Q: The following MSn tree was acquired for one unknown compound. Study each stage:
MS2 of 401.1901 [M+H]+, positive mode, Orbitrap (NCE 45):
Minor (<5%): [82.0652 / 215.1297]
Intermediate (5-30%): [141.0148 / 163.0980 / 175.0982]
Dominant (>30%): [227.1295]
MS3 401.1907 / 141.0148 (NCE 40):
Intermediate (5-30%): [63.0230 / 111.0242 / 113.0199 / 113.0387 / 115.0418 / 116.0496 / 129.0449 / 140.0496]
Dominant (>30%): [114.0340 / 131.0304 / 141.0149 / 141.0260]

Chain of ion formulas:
C20H23F2N6O+, minus C13H20N6 gives C7H3F2O+
1. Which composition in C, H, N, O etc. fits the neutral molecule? C20H22F2N6O
2. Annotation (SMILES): CCc1c[nH]c2ncnc(N3CCC(N)(CNC(=O)c4ccc(F)cc4F)C3)c12
